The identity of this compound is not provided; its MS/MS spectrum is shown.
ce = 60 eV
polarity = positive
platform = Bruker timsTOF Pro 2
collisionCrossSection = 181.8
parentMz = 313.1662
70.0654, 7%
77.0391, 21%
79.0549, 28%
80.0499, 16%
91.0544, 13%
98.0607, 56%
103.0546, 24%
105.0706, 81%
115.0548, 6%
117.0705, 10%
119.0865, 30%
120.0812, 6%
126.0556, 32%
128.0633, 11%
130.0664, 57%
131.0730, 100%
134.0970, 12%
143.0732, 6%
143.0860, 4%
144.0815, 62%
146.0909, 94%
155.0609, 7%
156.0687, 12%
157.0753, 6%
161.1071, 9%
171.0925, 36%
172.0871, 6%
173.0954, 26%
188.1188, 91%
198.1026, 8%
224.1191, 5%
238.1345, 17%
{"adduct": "[M+H]+", "formula": "C17H20N4O2", "groups": "amide, lactam, benzene ring, pyrazole", "smiles": "N(C(=O)C1CCNC(=O)C1)c1cc(-c2cc(C)cc(C)c2)n[nH]1"}
